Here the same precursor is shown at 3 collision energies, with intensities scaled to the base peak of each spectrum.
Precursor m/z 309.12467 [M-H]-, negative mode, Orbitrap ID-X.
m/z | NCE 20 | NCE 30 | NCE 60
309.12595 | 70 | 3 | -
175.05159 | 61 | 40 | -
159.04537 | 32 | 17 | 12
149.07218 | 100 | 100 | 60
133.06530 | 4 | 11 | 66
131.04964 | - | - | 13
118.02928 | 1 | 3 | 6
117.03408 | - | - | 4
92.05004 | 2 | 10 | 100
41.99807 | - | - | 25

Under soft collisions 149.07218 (C8H9N2O-) leads; under hard collisions 92.05004 (C6H6N-) leads.
{"fragments": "175.05159 C9H7N2O2-, 159.04537 C10H7O2-, 149.07218 C8H9N2O-, 133.06530 C9H9O-, 131.04964 C9H7O-, 92.05004 C6H6N-, 41.99807 CNO-", "formula": "C18H18N2O3", "smiles": "CNC(=O)c1cccc(NC(=O)C2CCOc3ccccc32)c1"}
